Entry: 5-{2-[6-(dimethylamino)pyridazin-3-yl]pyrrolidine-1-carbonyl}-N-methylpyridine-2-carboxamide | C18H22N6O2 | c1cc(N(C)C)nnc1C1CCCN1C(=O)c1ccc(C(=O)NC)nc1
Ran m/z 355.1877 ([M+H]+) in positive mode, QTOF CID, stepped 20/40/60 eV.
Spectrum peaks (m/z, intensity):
118.057 : 9; 131.061 : 8 "C8H7N2+"; 132.069 : 10 "C8H8N2+"; 133.078 : 17 "C8H9N2+"; 161.095 : 20; 174.103 : 7 "C10H12N3+"; 176.119 : 91 "C10H14N3+"; 355.189 : 100 "C18H23N6O2+"
